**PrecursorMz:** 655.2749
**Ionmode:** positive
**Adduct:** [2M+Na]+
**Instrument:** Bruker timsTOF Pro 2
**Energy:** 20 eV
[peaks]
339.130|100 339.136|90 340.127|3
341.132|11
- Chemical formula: C15H22F2N2OS
